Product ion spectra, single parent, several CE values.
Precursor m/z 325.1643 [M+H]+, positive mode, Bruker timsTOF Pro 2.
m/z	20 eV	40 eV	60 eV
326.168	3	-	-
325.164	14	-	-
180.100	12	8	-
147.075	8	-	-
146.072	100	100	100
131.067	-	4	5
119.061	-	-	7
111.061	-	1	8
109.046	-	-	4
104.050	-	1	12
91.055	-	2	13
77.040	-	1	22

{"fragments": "180.100 C8H13F3N+, 146.072 C8H8N3+, 91.055 C7H7+, 77.040 C6H5+", "formula": "C16H19F3N4", "smiles": "FC(F)(F)C1CCCC(NCc2nncn2-c2ccccc2)C1"}
